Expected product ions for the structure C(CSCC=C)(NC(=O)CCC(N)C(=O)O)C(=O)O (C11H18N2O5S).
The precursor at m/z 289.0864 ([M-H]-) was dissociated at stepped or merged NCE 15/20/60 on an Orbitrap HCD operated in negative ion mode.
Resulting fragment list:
ms2 = [(289.0855, 40), (271.0749, 13), (215.0664, 10), (197.0557, 2), (179.0453, 4), (171.0766, 72), (160.0429, 12), (153.0660, 11), (128.0345, 100), (127.0869, 12), (86.0241, 14), (84.0449, 4), (82.0292, 2), (74.0241, 4), (73.0111, 70), (41.9980, 4)]
